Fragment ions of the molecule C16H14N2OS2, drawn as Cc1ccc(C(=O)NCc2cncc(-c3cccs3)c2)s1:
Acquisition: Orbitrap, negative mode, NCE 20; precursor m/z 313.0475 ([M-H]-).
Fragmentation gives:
| mass/charge | Abund | annotation |
| :-: | :-: | :-: |
| 97.0111 | 26 | C5H5S- |
| 187.0324 | 11 | C10H7N2S- |
| 215.0274 | 100 | C11H7N2OS- |
| 313.0464 | 81 | C16H13N2OS2- |
